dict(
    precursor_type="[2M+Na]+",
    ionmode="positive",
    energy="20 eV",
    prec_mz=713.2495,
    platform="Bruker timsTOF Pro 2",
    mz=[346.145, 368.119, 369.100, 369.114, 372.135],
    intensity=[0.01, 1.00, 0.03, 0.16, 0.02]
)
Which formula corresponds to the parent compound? C18H17F2N3O2.
